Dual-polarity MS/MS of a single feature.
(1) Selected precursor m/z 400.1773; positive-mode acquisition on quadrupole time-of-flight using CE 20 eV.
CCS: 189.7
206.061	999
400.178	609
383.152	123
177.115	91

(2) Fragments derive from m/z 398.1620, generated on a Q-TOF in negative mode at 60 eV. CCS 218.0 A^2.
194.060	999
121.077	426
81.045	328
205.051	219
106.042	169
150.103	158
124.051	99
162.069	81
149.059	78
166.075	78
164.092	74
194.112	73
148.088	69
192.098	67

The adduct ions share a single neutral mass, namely 399.1700 from 400.1773 as [M+H]+, 399.1693 from 398.1620 as [M-H]-.
- Chemical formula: C23H21N5O2
- Main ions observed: from the [M+H]+ precursor, 383.152 C23H19N4O2+, 206.061 C14H8NO+, 177.115 C9H13N4+
- Resolved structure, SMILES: c1ccc(-c2ccccc2C#N)c(C(=O)N2CCCC(c3n[nH]cc3C(N)=O)C2)c1
